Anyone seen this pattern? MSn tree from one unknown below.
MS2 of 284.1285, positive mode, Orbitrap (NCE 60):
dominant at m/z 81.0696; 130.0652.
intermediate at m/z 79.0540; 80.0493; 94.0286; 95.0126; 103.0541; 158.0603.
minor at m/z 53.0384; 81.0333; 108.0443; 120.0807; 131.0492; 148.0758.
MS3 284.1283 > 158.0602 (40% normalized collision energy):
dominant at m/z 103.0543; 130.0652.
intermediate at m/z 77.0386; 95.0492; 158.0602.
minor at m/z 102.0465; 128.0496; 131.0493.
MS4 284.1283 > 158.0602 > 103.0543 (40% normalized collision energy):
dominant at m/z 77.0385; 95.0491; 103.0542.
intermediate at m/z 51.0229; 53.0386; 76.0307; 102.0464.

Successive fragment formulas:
C17H18NO3+ -(C7H10O2)-> C10H8NO+ -(C2HNO)-> C8H7+
1. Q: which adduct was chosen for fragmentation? [M+H-H2O]+
2. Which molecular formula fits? C17H19NO4
3. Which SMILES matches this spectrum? O=C(NCC(O)c1ccc(-c2ccco2)o1)C1CC=CCC1
